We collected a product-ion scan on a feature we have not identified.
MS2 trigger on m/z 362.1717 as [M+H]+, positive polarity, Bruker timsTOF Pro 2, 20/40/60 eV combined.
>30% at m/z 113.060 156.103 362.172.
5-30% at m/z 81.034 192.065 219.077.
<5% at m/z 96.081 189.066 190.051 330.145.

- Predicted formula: C18H23N3O5
- What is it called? methyl 1-[(6,7-dimethoxy-4-oxo-3,4-dihydroquinazolin-2-yl)methyl]piperidine-4-carboxylate
- Deduced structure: [nH]1c(CN2CCC(C(=O)OC)CC2)nc2cc(OC)c(OC)cc2c1=O
